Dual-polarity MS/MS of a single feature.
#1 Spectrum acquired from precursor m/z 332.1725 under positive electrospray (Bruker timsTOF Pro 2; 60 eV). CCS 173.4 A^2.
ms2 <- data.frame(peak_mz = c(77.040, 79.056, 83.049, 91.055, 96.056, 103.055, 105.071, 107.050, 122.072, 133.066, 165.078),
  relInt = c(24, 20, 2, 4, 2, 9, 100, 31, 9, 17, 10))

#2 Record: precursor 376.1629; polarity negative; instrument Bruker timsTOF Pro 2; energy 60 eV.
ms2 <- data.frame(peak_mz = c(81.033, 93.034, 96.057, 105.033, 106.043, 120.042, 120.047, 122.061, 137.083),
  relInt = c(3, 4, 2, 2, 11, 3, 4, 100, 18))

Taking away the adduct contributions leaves 331.1652 from 332.1725 as [M+H]+, 331.1647 from 376.1629 as [M+HCOO]-.
formula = C16H21N5O3
fragments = from the [M+HCOO]- precursor, 137.083 C6H9N4-, 122.061 C7H8NO-, 120.047 C7H6NO-, 106.043 C5H4N3-, 93.034 C6H5O-
smiles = O=C(NCc1ccccc1OCCO)NC1CCc2ncnn2C1
